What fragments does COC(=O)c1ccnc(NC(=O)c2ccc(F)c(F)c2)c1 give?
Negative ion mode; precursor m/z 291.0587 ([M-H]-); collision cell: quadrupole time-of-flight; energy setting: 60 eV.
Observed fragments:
# above 30% of base peak
93.014 [C6H2F-], 73.008 [C6H-]
# 5-30%
113.025, 113.020 [C6H3F2-], 91.030 [C5H3N2-]
# below 5%
242.031 [C13H4F2N2O-], 177.025
CCS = 165.2
